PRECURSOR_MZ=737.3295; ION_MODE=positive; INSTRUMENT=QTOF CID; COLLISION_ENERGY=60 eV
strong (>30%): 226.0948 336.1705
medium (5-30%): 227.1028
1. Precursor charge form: [2M+Na]+
2. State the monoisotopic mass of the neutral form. 357.1689
3. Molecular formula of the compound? C19H23N3O4
4. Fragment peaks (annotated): 226.0948 C11H13N3NaO+
5. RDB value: 10
6. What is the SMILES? CCN(Cc1nc2ccccc2c(=O)[nH]1)C(=O)C(C(=O)O)C1CCCC1
